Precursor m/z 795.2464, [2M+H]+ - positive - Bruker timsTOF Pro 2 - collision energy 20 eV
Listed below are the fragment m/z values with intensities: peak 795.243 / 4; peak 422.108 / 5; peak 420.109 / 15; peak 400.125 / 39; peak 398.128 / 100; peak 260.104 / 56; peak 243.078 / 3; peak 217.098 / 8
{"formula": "C21H20ClN3O3", "smiles": "CC(NC(=O)NCc1cccc(NC(=O)c2ccco2)c1)c1ccc(Cl)cc1"}
